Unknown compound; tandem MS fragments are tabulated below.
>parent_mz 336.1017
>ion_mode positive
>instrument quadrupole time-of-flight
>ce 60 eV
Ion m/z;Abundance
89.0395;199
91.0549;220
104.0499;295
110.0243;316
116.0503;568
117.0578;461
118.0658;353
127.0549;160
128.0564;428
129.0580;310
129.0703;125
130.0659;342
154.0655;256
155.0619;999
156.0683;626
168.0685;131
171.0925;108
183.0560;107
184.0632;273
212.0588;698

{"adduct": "[M+H]+", "formula": "C15H17N3O4S", "smiles": "CCNS(=O)(=O)c1ccc2c(c1)N(C(=O)c1cc(C)on1)CC2"}
